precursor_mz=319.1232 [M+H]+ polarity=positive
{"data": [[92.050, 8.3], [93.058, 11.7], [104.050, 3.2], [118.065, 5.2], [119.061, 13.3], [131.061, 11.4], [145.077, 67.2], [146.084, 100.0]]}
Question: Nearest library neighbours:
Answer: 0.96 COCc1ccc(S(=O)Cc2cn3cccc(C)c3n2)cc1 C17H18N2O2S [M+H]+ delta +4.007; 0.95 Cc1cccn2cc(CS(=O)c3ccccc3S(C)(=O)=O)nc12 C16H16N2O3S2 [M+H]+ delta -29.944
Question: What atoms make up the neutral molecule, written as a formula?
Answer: C15H18N4O2S
Question: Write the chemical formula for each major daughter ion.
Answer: 146.084 C9H10N2+, 145.077 C9H9N2+, 131.061 C8H7N2+, 119.061 C7H7N2+
Question: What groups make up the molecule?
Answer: pyridine; imidazole
Question: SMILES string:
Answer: CCCc1nc(CS(=O)Cc2cn3cccc(C)c3n2)no1
Question: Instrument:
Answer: Bruker timsTOF Pro 2
Question: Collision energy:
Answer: 60 eV
Question: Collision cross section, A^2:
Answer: 175.4
